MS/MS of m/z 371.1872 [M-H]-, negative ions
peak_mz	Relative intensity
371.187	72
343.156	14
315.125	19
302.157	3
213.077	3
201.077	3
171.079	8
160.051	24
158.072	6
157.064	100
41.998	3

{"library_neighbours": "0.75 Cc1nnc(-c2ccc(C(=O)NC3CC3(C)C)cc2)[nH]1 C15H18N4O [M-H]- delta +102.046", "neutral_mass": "372.1950", "candidate_formulas": "C23H32S2 (-0.2 ppm), C13H22F2N10O (-0.4 ppm), C23H24N4O (-1.4 ppm), C20H33FOS2 (-3.2 ppm); 31 CHNOPSFCl formulas within 5 ppm", "formula": "C23H24N4O", "precursor_ion": "C23H23N4O-", "neutral_losses": "C2H4 (ethylene) to 343.156", "smiles": "Cc1nc(-c2ccc(C(=O)N3C4CCC3CC(c3ccccc3)C4)cc2)n[nH]1", "instrument": "Orbitrap ID-X", "collision_energy": "NCE 60%"}
